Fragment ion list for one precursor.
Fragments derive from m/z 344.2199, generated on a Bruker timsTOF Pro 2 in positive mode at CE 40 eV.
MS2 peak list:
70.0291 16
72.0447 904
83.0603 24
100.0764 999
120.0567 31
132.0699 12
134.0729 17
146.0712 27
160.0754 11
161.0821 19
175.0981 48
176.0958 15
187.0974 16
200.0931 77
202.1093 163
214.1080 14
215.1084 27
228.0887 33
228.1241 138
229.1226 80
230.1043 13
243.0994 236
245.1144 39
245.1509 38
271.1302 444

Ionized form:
[M+H]+
So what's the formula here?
C17H25N7O
Structural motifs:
aniline nitrogen; urea; piperazine; pyrazole
Resolved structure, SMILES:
CCN(CC)C(=O)N1CCN(c2ccc(-n3ccc(C)n3)nn2)CC1
